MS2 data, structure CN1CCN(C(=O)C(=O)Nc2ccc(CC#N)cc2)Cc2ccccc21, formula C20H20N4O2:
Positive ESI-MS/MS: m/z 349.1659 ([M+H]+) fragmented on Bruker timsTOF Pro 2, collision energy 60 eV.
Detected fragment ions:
```
mz:77.0391 int:4 (C6H5+)
mz:91.0547 int:32 (C7H7+)
mz:104.0503 int:7 (C7H6N+)
mz:105.0701 int:10 (C8H9+)
mz:106.0656 int:4 (C7H8N+)
mz:116.0497 int:9 (C8H6N+)
mz:117.0578 int:24 (C8H7N+)
mz:118.0654 int:25 (C8H8N+)
mz:120.0815 int:29 (C8H10N+)
mz:130.0658 int:32 (C9H8N+)
mz:131.0685 int:100
mz:132.0813 int:67 (C9H10N+)
mz:134.0962 int:6 (C9H12N+)
mz:144.0809 int:12 (C10H10N+)
mz:145.0771 int:8 (C9H9N2+)
mz:146.0845 int:12 (C9H10N2+)
mz:146.0974 int:17 (C10H12N+)
mz:147.0908 int:7 (C9H11N2+)
mz:174.0793 int:5 (C10H10N2O+)
mz:189.1028 int:6 (C11H13N2O+)
```
